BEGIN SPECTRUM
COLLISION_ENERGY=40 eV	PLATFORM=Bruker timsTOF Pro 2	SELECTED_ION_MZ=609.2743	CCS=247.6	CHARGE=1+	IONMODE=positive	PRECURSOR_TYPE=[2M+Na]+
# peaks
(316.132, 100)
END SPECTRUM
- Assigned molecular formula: C16H20FNO3
- Fragment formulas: 316.132 C16H20FNNaO3+
- Determine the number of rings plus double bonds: 7
